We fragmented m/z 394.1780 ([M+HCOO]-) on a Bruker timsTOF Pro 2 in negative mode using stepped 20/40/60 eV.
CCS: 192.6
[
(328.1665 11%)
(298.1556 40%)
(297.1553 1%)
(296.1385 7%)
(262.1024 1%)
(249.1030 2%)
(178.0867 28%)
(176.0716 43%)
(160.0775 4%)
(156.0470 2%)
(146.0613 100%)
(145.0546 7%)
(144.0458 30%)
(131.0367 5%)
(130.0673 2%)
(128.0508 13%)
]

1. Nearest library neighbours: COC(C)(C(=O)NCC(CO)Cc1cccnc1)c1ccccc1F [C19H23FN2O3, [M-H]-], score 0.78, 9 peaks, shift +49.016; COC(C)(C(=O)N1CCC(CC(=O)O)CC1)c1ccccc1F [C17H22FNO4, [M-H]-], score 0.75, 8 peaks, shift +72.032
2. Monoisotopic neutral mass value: 349.1802
3. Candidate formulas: C18H24FN3O3 (-1.1 ppm), C9H26F2N7O3P (-1.4 ppm), C16H24ClN7 (+4.7 ppm), C16H23F4N3O (+5.9 ppm), C15H28ClN3O4 (+8.5 ppm); 39 CHNOPSFCl formulas within 10 ppm
4. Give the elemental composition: C18H24FN3O3
5. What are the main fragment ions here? 298.1556 C17H20N3O2-; 178.0867 C10H12NO2-; 176.0716 C10H10NO2-; 146.0613 C9H8NO-; 144.0458 C9H6NO-
6. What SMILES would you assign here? c1(CC(CO)CNC(=O)C(C)(OC)c2ccccc2F)cnn(C)c1
7. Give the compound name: 2-(2-fluorophenyl)-N-{3-hydroxy-2-[(1-methyl-1H-pyrazol-4-yl)methyl]propyl}-2-methoxypropanamide
